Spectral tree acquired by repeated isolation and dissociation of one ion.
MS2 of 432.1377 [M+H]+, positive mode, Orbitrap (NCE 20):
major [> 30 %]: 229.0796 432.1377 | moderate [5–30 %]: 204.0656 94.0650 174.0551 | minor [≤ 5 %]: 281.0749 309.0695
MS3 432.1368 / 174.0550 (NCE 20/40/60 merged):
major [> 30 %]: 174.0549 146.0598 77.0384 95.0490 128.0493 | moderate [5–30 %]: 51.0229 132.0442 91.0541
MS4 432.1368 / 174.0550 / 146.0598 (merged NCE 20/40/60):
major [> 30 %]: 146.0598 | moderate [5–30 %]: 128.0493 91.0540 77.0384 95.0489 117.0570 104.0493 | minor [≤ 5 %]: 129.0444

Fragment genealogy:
C24H22N3O3S+, minus C14H14N2OS gives C10H8NO2+, minus CO gives C9H8NO+
Q: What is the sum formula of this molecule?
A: C24H21N3O3S
Q: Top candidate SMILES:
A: COc1ccccc1NC(=O)CC1SC(=Nc2ccccc2)N(c2ccccc2)C1=O
